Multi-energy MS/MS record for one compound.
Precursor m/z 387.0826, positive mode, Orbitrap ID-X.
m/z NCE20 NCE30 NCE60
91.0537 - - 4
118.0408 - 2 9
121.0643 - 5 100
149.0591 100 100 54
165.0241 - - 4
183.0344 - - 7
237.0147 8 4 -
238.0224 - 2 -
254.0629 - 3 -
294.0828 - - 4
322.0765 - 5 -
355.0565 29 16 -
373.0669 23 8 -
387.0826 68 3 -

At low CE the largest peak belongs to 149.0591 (C9H9O2+); by high CE, 121.0643 (C8H9O+) is largest.
ADDUCT	[M+H]+
FRAGMENTS	373.0669 C18H17N2O3S2+, 355.0565 C18H15N2O2S2+, 149.0591 C9H9O2+, 121.0643 C8H9O+
FORMULA	C19H18N2O3S2
SMILES	COC(=O)c1ccc(CSc2nc3sc4c(c3c(=O)n2C)CCC4)cc1
